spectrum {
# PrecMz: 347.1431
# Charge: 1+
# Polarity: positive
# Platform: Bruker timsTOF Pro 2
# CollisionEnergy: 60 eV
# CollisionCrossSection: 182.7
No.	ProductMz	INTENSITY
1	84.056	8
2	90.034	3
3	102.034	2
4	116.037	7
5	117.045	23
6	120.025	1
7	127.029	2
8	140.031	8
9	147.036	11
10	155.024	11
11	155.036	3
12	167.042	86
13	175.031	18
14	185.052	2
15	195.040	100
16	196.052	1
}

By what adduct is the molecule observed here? [M+H]+
Formula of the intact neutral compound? C16H16F2N6O
Report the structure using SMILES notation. N1(C(=O)c2cccc3[nH]c(C(F)F)nc23)CCCC1c1nncn1C
